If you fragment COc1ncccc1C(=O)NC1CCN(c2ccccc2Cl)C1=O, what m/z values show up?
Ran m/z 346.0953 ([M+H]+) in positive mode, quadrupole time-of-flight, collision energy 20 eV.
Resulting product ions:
346.0960 (34, C17H17ClN3O3+), 328.0854 (22, C17H15ClN3O2+), 194.0375 (8, C10H9ClNO+), 136.0399 (100, C7H6NO2+)
Collision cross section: 176.7
